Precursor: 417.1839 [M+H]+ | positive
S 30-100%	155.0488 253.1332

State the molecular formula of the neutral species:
C23H21FN6O
Main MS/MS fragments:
253.1332 C16H17N2O+; 155.0488 C11H7O+
Best-matching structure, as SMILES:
O=C(c1cccc2ccccc12)N1CCN(Cc2nnnn2-c2cccc(F)c2)CC1
Instrument:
Orbitrap ID-X
Which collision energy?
NCE 20
